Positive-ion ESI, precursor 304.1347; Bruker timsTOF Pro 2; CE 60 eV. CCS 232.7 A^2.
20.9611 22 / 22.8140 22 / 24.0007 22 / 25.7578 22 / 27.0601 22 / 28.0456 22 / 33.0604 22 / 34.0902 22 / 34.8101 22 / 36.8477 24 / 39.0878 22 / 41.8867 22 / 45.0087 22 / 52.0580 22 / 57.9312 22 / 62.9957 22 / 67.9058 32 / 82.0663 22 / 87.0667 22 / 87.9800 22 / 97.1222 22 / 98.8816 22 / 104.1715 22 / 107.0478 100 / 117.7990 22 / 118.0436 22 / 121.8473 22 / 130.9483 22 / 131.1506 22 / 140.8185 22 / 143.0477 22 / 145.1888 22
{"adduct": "[M+H]+", "formula": "C17H18FNO3", "fragments": "87.0667 C4H9NO+; 24.0007 C2+", "rdbe": "9", "smiles": "COC(CNC(=O)Cc1ccccc1O)c1ccc(F)cc1"}
